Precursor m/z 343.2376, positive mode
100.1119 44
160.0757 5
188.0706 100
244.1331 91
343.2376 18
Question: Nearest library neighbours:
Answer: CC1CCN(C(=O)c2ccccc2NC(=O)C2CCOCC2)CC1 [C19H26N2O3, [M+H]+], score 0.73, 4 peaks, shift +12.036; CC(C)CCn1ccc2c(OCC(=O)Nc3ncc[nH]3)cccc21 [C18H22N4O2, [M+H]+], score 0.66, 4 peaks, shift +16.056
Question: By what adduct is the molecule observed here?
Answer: [M+H]+
Question: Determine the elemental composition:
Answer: C21H30N2O2
Question: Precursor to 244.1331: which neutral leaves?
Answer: C6H13N
Question: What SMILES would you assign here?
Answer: Cc1[nH]c2ccc(OCC(C)C)cc2c(=O)c1CN1CCC(C)CC1
Question: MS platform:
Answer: Orbitrap ID-X
Question: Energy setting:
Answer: NCE 20/30/60 merged
